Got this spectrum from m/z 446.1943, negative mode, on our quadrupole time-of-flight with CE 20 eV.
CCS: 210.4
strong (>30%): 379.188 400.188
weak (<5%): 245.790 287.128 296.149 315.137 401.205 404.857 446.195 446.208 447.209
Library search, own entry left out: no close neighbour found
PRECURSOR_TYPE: [M+HCOO]-
Formulas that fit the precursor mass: C14H33ClN5O4P (+0.6 ppm), C22H23N7O (-0.8 ppm), C21H27N3O5 (+2.6 ppm), C25H27N3S (+8.8 ppm), C20H33Cl2N3O (-9.9 ppm); 85 CHNOPSFCl formulas within 10 ppm
Molecular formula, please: C22H23N7O
RDB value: 15
Any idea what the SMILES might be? c1nc(N2CCc3c(cccc3-n3nnc(C(=O)NC(C)C)c3C)C2)ccc1C#N
